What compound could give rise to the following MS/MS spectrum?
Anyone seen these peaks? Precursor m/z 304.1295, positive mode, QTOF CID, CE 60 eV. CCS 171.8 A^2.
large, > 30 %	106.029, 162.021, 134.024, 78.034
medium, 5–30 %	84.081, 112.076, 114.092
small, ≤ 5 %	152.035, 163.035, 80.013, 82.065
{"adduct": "[M+H]+", "neutral_mass": "303.1219", "diagnostic_ions": "84.081 = tetrahydropyridinium (piperidine type)", "formula": "C15H17N3O4", "rdbe": "9", "groups": "amide; benzene ring; piperidine", "smiles": "c1cc2oc(=O)[nH]c2cc1C(=O)N1CCCC(C(=O)NC)C1", "name": "N-methyl-1-(2-oxo-2,3-dihydro-1,3-benzoxazole-5-carbonyl)piperidine-3-carboxamide"}
